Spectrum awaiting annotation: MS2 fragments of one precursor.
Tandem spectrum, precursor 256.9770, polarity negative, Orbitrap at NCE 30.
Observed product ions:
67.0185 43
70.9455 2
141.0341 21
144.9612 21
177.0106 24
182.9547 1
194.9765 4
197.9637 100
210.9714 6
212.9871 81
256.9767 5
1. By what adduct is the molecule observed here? [M-H]-
2. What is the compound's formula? C11H8Cl2O3
3. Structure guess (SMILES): O=C(O)C1CC1C(=O)c1ccc(Cl)c(Cl)c1
